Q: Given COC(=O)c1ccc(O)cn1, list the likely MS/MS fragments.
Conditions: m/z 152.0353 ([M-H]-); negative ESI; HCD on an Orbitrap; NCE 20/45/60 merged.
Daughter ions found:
strong (>30%): 152.0344 93.0213 [C5H3NO-]
medium (5-30%): 109.0162 65.9979
